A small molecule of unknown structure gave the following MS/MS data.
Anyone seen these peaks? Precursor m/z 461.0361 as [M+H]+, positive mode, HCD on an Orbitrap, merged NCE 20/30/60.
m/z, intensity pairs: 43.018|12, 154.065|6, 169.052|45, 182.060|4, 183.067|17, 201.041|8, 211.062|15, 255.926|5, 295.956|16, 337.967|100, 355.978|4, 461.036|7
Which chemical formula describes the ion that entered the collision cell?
C20H18IN2O3+
Anyone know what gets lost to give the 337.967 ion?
C7H9NO
MolecularFormula:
C20H17IN2O3
Please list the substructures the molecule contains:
lactam; methoxy; aniline nitrogen; benzene ring; furan
Give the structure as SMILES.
COc1ccc(N2C(=O)c3cc(I)ccc3NC2c2ccc(C)o2)cc1
